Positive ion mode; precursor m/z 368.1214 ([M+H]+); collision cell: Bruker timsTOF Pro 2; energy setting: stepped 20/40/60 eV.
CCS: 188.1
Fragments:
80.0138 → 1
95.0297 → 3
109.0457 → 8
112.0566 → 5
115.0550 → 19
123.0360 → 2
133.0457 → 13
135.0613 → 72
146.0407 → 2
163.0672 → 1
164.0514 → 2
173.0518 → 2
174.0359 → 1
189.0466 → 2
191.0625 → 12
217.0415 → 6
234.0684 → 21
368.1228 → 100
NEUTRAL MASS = 367.1132
PRECURSOR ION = C20H16F2N3O2+
FRAGMENTS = 234.0684 C11H9FN3O2+, 217.0415 C11H6FN2O2+
FORMULA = C20H15F2N3O2
RDBE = 14
GROUPS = amide, benzene ring, aryl fluoride
SMILES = O=C(NC1CCc2ccc(F)cc21)c1ccc(=O)n(-c2ccccc2F)n1
